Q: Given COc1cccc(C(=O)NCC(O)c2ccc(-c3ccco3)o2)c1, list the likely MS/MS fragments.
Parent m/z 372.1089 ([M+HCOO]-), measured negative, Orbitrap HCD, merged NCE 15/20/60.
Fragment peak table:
strong (>30%): 44.9977 192.0657 326.1024
medium (5-30%): 79.0183 84.0085
weak (<5%): 41.9980 105.0339 164.0708
